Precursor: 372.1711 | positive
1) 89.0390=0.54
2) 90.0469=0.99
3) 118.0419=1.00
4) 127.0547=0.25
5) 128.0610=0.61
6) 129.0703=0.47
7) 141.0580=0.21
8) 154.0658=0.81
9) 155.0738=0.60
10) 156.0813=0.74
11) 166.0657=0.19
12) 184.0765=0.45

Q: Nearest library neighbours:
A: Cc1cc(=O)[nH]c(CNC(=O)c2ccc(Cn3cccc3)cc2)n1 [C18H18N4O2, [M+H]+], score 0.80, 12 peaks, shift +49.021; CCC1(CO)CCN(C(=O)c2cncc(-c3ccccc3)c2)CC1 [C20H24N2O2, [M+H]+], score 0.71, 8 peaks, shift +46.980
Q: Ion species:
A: [M+H]+
Q: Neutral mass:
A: 371.1634
Q: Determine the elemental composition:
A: C23H21N3O2
Q: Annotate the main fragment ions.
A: 184.0765 C12H10NO+; 156.0813 C11H10N+; 155.0738 C11H9N+; 154.0658 C11H8N+; 129.0703 C10H9+; 128.0610 C10H8+; 90.0469 C7H6+; 89.0390 C7H5+
Q: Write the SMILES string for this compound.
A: O=C(c1ccc(Cn2cccc2)cc1)N1CCC2(C1)C(=O)Nc1ccccc12
Q: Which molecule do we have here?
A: 1'-{4-[(1H-pyrrol-1-yl)methyl]benzoyl}-1,2-dihydrospiro[indole-3,3'-pyrrolidin]-2-one
Q: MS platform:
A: Bruker timsTOF Pro 2
Q: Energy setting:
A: 60 eV
Q: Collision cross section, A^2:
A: 196.2
